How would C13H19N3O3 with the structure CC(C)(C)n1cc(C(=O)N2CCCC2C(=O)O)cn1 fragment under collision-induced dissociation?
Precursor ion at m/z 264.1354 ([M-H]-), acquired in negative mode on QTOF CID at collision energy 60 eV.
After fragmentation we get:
high (> 30 %): [164.0838 [C8H10N3O-], 94.0176 [C4H2N2O-]]
mid (5–30 %): [93.0086 [C4HN2O-], 162.0663 [C8H8N3O-], 65.9985 [C3NO-], 137.0715 [C7H9N2O-], 106.0399 [C5H4N3-]]
low (≤ 5 %): [94.0232, 109.0397, 131.0265 [C7H3N2O-], 162.0774]
Ion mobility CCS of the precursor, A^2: 166.1
